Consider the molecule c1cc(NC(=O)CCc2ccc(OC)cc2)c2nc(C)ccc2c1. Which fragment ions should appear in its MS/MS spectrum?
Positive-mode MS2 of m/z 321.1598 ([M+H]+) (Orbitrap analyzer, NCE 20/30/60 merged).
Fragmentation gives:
121.065; 100 C8H9O+ | 159.092; 90 C10H11N2+ | 321.159; 61 C20H21N2O2+ | 303.149; 36 C20H19N2O+ | 145.065; 4 C10H9O+ | 135.080; 3 C9H11O+
